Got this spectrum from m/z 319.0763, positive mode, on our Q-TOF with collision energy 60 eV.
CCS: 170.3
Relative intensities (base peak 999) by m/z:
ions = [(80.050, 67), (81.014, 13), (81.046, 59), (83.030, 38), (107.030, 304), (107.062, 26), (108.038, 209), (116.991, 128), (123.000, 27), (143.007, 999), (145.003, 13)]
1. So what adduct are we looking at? [M+H]+
2. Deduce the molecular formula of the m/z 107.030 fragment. C7H4F+
3. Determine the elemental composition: C15H12ClFN4O
4. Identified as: 3-[(3-chloro-4-fluorophenyl)methyl]-5-[1-(1H-pyrazol-1-yl)cyclopropyl]-1,2,4-oxadiazole
5. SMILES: Fc1ccc(Cc2noc(C3(n4cccn4)CC3)n2)cc1Cl
